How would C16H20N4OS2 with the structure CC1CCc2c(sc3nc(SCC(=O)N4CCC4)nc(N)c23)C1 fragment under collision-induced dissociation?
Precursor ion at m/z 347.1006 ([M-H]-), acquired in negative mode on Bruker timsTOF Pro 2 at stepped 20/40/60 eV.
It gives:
ions <- data.frame(masses = c(174.013, 190.058, 216.061, 262.047, 263.054, 290.044, 347.101),
  heights = c(32, 7, 100, 6, 3, 34, 56),
  ann = c("C8H4N3S-", "C10H10N2S-", "C11H10N3S-", "C12H12N3S2-", NA, "C13H12N3OS2-", "C16H19N4OS2-"))
